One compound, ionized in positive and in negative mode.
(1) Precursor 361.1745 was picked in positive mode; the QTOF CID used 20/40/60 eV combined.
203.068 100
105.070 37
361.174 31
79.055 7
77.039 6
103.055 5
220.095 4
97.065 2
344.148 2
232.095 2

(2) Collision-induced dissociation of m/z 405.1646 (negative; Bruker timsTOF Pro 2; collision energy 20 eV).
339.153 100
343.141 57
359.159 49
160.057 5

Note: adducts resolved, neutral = 360.1672 from 361.1745 as [M+H]+; 360.1664 from 405.1646 as [M+HCOO]-.
{"formula": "C17H23F3N2O3", "fragments": "from the [M+H]+ precursor, 220.095 C10H13F3NO+; 203.068 C10H10F3O+; 105.070 C8H9+; 103.055 C8H7+; 79.055 C6H7+", "smiles": "Cc1ccc(CNC(=O)C2(CN)CCOCC2)c(OCC(F)(F)F)c1"}
